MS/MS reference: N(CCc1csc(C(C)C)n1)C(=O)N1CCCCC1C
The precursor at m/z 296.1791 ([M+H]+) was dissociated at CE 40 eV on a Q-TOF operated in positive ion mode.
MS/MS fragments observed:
83.0859  13 C6H11+; 85.0110  6; 98.0972  15 C6H12N+; 100.1127  12 C6H14N+; 112.0223  2 C5H6NS+; 126.0922  32 C7H12NO+; 138.0382  4 C7H8NS+; 139.0458  19 C7H9NS+; 154.0693  100 C8H12NS+; 156.0660  6; 197.0751  66 C9H13N2OS+; 199.0724  4
